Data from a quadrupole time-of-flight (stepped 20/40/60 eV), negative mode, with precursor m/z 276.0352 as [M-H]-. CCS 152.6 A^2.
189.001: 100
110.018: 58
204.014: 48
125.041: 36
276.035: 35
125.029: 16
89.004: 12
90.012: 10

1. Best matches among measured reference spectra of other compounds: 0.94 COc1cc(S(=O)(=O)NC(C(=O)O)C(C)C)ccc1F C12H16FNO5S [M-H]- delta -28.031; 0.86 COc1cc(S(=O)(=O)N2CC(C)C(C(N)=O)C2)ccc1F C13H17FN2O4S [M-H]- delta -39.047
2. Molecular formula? C10H12FNO5S
3. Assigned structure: COc1cc(S(=O)(=O)NC(C)C(=O)O)ccc1F
4. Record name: (2R)-2-(4-fluoro-3-methoxybenzenesulfonamido)propanoic acid
